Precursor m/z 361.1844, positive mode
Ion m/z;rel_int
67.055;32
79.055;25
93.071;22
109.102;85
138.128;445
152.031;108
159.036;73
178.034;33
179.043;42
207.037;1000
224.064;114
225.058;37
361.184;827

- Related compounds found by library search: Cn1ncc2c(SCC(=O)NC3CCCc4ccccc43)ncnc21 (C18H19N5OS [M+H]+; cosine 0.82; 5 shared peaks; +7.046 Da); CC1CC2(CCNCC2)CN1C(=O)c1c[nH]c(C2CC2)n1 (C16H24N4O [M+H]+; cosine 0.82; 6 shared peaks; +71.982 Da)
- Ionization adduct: [M+H]+
- Formula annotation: C19H22F2N4O
- Sum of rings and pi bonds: 10
- Candidate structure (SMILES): N(C(=O)c1ccn(-c2ccc(F)cc2F)n1)C1CCC2CNCCC2C1
- Which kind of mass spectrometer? Bruker timsTOF Pro 2
- CE: 20/40/60 eV combined
- CCS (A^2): 202.5
